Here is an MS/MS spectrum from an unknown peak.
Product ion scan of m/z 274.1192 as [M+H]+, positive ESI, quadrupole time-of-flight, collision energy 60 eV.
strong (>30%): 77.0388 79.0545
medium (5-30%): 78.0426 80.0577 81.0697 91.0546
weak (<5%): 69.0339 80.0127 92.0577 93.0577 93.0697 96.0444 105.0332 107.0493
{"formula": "C14H15N3O3", "smiles": "O=C1C2CC=CCC2C(=O)N1Cc1noc(C2CC2)n1"}
